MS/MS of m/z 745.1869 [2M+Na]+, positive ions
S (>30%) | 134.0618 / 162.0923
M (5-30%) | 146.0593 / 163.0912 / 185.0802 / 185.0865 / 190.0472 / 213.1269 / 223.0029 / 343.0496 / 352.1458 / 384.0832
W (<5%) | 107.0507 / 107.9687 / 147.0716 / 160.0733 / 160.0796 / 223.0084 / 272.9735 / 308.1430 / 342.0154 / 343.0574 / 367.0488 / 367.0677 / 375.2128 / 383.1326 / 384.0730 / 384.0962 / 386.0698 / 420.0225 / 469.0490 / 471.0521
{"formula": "C18H19NO5S", "precursor_ion": "C36H38N2NaO10S2+", "fragments": "162.0923 C10H12NO+, 146.0593 C9H8NO+, 107.0507 C7H7O+", "rdbe": "10", "groups": "ester, methoxy, aniline nitrogen, sulfonamide, benzene ring", "smiles": "C=CCN(c1ccc(OC)cc1)S(=O)(=O)c1cccc(C(=O)OC)c1", "instrument": "Bruker timsTOF Pro 2", "collision_energy": "60 eV", "ccs": "263.5"}
